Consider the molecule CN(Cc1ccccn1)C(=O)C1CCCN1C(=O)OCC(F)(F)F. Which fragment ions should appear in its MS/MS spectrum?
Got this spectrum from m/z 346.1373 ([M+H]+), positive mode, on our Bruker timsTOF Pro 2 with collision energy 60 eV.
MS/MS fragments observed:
mz|RA|label
83.010|1.00|C2H2F3+
110.022|0.59|C3H3F3N+
196.059|0.35|C7H9F3NO2+
153.053|0.17|
92.050|0.14|C6H6N+
152.069|0.12|C6H9F3N+
70.065|0.08|C4H8N+
80.049|0.06|C5H6N+
123.092|0.06|C7H11N2+
150.053|0.04|C6H7F3N+
113.021|0.02|
127.001|0.02|C3H2F3O2+
Ion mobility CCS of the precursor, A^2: 168.4
